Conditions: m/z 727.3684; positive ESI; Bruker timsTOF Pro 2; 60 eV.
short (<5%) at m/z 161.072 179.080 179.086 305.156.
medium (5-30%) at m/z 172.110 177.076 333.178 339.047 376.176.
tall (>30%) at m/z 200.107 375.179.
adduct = [2M+Na]+
formula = C20H24N4O2
fragments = 375.179 C20H24N4NaO2+; 200.107 C13H14NO+
smiles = C1CCN(C(=O)c2cccc3c2ccn3CC(C)C)C(c2ncon2)C1
